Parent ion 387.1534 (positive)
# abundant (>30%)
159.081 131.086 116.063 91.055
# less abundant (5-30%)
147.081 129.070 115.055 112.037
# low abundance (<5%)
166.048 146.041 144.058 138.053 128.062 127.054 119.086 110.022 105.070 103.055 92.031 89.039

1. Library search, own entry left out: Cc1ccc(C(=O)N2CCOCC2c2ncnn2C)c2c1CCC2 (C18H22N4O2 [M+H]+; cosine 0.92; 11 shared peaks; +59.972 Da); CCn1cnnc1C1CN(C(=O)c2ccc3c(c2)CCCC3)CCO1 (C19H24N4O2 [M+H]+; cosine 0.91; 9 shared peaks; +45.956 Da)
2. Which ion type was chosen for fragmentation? [M+H]+
3. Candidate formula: C18H21F3N2O4
4. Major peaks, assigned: 159.081 C11H11O+, 147.081 C10H11O+, 131.086 C10H11+, 129.070 C10H9+, 128.062 C10H8+, 112.037 C3H5F3N+, 105.070 C8H9+, 91.055 C7H7+
5. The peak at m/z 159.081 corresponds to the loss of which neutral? C7H11F3N2O3
6. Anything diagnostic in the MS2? 91.055 = benzyl/tropylium
7. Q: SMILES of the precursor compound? c1ccc(C)cc1CC(CNC(=O)C1CC(=O)N(CC(F)(F)F)C1)C(=O)O
8. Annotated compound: 2-[(3-methylphenyl)methyl]-3-{[5-oxo-1-(2,2,2-trifluoroethyl)pyrrolidin-3-yl]formamido}propanoic acid
9. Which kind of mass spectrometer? Bruker timsTOF Pro 2
10. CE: 60 eV
11. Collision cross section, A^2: 178.4
